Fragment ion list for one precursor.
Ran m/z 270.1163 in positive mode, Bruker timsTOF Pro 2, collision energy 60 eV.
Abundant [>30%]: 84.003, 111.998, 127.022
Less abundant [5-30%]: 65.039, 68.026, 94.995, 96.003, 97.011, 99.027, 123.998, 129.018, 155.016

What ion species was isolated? [M+H]+. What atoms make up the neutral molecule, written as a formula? C13H19NO3S. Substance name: methyl 5-{[(2-hydroxycyclohexyl)amino]methyl}thiophene-2-carboxylate. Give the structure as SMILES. COC(=O)c1ccc(CNC2CCCCC2O)s1.
